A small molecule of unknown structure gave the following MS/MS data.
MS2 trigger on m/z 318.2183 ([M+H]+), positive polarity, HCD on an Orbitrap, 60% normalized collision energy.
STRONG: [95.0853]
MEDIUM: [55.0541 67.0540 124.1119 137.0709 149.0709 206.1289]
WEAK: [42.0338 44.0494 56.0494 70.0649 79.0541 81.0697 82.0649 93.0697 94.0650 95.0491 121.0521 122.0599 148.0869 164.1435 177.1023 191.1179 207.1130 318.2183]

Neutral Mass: 317.2103
Precursor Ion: C18H28N3O2+
Formula: C18H27N3O2
Groups: alcohol; tertiary amine
Smiles: O=c1ccc(C2CC2)nn1CC1CN(CC2(O)CCCCC2)C1
